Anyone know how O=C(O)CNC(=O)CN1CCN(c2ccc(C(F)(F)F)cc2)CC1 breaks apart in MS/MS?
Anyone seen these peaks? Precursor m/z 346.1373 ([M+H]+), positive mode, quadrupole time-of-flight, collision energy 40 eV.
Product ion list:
major (above 30% of base peak): [70.0655 [C4H8N+] 200.0687 [C10H9F3N+] 243.1109 [C12H14F3N2+]]
moderate (5-30%): [172.0375 [C8H5F3N+] 188.0682 [C9H9F3N+] 228.0870]
minor (below 5%): [174.1154 [C11H14N2+] 215.0785 [C10H10F3N2+] 241.0951 [C12H12F3N2+] 242.1010]
Collision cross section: 185.7
